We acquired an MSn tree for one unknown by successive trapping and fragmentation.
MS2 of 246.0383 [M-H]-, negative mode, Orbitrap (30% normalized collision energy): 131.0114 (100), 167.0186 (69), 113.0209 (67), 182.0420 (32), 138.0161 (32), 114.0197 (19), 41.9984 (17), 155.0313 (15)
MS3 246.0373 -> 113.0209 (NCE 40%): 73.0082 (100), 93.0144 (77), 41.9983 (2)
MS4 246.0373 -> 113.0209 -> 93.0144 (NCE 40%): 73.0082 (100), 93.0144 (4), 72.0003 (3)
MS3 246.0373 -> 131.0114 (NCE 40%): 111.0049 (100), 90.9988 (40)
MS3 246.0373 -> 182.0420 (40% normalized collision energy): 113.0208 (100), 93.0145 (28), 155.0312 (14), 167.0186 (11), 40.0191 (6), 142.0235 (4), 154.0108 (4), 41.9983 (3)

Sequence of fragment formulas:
C10H7F3NO3- -(C4H4FNO3)-> C6H3F2- -(FH)-> C6H2F-
C10H7F3NO3- -(C4H5NO3)-> C6H2F3-
C10H7F3NO3- -(CHFO2)-> C9H6F2NO-
Question: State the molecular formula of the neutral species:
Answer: C10H8F3NO3
Question: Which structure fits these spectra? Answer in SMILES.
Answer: OC(=O)C(C)NC(=O)c1ccc(F)c(F)c1F
